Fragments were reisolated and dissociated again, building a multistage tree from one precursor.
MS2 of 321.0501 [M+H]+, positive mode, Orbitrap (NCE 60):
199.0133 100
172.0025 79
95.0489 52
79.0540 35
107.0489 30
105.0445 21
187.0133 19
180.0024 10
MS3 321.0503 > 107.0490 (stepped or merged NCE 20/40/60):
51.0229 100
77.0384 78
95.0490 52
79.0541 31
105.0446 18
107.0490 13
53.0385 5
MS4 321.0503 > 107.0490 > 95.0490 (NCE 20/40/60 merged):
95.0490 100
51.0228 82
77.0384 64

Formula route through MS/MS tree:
C15H11F2N2O2S+ -(C8H4F2N2OS)-> C7H7O+ -(C)-> C6H7O+
- Candidate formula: C15H10F2N2O2S
- Enter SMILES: c1ccccc1OCC(=O)Nc1nc2c(F)cc(F)cc2s1
